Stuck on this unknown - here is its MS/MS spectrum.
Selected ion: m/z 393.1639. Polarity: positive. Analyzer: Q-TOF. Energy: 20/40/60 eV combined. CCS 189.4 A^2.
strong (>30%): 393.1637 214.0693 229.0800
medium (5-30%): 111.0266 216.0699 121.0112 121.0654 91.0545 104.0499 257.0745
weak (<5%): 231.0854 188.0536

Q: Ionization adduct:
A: [M+H]+
Q: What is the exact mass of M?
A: 392.1558
Q: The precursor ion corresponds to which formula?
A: C23H25N2O2S+
Q: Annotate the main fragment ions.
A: 257.0745 C14H13N2OS+; 229.0800 C13H13N2S+; 214.0693 C13H12NS+; 188.0536 C11H10NS+; 121.0654 C8H9O+; 121.0112 C7H5S+; 91.0545 C7H7+
Q: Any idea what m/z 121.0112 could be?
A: C7H5S+
Q: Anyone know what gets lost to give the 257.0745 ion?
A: C9H12O
Q: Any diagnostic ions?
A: 91.0545 = benzyl/tropylium
Q: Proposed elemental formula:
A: C23H24N2O2S
Q: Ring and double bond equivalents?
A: 13
Q: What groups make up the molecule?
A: amide; methoxy; benzene ring; thiazole
Q: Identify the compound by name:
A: 3-(2-methoxyphenyl)-N-(2-phenyl-4,5,6,7-tetrahydro-1,3-benzothiazol-7-yl)propanamide
Q: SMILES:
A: COc1ccccc1CCC(=O)NC1CCCc2nc(-c3ccccc3)sc21
